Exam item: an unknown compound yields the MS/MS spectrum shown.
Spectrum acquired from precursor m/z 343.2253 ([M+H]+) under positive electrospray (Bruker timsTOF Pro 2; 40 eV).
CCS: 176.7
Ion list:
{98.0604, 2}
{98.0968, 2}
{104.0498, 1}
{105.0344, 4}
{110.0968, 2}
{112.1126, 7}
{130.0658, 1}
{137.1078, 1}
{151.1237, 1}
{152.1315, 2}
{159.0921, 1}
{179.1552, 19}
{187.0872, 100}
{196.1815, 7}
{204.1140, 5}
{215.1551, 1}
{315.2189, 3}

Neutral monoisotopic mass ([M+H]+): 343.2253 - 1.0073 = 342.2180 Da
Note: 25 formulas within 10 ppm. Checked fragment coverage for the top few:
C16H31N4O2P -1.3 ppm, 30%
C17H31ClN4O -1.8 ppm, 30%
C10H28ClFN10 +2.7 ppm, 88%
C18H26N6O +3.5 ppm, 98%
C10H30N8O3S +5.5 ppm, 70%
Of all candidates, C18H26N6O explains the product ions best (+3.5 ppm, RDBE 9).
Main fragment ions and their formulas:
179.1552 C11H19N2+, loss of C7H8N4O
112.1126 C7H14N+, loss of C11H13N5O
105.0344 C7H5O+, loss of C11H22N6
We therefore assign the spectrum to CC1CCCN(C(=O)CCCn2nnc(-c3ccccc3)n2)C1CN, a compound of formula C18H26N6O.
